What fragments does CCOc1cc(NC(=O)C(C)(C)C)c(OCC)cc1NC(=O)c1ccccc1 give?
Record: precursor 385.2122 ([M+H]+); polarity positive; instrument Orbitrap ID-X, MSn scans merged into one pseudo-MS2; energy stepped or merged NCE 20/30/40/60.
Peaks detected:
51.0229	50
53.0385	6
57.0697	59
66.0337	6
77.0385	46
95.0490	35
105.0334	100
111.0552	68
139.0502	48
167.0815	58
196.1205	43
225.0658	7
283.1441	13
300.1468	6
301.1547	87
385.2116	28
